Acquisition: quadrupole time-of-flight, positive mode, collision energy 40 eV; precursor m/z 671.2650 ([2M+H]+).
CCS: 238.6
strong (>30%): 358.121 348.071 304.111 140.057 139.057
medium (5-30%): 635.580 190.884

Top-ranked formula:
C16H18FN3O4
Precursor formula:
C32H37F2N6O8+
